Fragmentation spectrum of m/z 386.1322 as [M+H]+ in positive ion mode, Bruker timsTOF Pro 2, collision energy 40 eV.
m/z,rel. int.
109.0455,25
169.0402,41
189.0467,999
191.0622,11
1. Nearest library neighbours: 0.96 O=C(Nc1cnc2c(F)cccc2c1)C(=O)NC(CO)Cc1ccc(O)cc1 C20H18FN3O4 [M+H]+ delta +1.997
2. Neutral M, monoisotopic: 385.1238
3. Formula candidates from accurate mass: C20H17F2N3O3 (+2.9 ppm), C19H19N3O6 (-6.4 ppm), C9H23ClF3N7O2S (-6.6 ppm); 122 CHNOPSFCl formulas within 10 ppm
4. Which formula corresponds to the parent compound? C20H17F2N3O3
5. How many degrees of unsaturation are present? 13
6. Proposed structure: O=C(Nc1cnc2c(F)cccc2c1)C(=O)NC(CO)Cc1ccc(F)cc1
